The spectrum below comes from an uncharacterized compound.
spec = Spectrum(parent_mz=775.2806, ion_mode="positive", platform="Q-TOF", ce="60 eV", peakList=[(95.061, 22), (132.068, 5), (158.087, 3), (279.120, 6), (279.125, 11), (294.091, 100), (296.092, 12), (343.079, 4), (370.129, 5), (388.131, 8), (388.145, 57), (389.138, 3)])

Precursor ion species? [2M+H]+. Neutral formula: C18H21N5O3S. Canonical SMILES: CN(C)S(=O)(=O)c1ccc2c(c1)nc(CCC(=O)Nc1cccnc1)n2C. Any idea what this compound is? 3-[5-(dimethylsulfamoyl)-1-methyl-1H-1,3-benzodiazol-2-yl]-N-(pyridin-3-yl)propanamide.
